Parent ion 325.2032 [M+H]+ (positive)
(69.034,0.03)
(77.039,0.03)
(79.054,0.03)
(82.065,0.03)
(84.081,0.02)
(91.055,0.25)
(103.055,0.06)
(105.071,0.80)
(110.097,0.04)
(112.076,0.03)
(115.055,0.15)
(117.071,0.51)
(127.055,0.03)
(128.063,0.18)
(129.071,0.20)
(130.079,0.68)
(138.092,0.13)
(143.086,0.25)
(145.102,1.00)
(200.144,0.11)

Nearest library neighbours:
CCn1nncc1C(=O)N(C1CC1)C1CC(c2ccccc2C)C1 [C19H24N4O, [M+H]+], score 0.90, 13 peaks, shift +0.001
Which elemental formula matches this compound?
C19H24N4O
Formula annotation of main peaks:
145.102 C11H13+; 143.086 C11H11+; 130.079 C10H10+; 129.071 C10H9+; 128.063 C10H8+; 117.071 C9H9+; 105.071 C8H9+; 91.055 C7H7+
Notes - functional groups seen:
amide; benzene ring
Compound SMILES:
Cc1ccccc1C1CC(N(C(=O)C(C)n2cncn2)C2CC2)C1
MS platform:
Bruker timsTOF Pro 2
Energy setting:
40 eV
Collision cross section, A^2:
188.9
